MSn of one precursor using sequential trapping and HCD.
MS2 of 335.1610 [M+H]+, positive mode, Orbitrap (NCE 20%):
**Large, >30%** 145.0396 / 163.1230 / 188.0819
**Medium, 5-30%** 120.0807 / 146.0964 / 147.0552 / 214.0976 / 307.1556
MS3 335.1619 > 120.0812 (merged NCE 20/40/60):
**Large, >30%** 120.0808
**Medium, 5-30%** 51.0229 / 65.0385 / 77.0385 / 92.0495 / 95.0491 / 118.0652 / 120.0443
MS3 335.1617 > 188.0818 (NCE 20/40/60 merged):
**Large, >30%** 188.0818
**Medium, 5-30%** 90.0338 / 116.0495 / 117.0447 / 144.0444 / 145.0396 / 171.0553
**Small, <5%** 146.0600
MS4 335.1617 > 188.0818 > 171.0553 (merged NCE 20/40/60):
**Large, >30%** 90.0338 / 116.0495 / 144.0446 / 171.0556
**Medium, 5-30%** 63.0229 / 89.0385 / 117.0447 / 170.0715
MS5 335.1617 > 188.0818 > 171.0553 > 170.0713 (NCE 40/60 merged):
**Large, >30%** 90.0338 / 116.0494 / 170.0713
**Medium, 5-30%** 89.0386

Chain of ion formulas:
C18H19N6O+ -(C10H9N5O)-> C8H10N+
Question: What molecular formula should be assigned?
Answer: C18H18N6O
Question: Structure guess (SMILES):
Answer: O=C(c1ccccc1-n1cnnn1)N1CCN(c2ccccc2)CC1
